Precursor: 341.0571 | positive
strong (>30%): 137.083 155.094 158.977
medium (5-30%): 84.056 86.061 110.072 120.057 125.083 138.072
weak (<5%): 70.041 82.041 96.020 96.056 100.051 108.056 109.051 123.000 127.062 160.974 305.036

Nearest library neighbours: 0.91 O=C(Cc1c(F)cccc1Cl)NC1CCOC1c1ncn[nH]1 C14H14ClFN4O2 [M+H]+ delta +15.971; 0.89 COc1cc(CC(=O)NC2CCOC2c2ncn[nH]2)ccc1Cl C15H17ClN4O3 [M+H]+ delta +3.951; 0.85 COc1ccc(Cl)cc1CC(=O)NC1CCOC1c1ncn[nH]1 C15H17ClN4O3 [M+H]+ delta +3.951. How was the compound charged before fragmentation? [M+H]+. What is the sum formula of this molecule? C14H14Cl2N4O2. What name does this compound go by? 2-(2,5-dichlorophenyl)-N-[(2R,3S)-2-(1H-1,2,4-triazol-5-yl)oxolan-3-yl]acetamide. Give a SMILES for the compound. O=C(Cc1cc(Cl)ccc1Cl)NC1CCOC1c1ncn[nH]1. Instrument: Bruker timsTOF Pro 2. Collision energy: 40 eV. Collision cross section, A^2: 169.1.
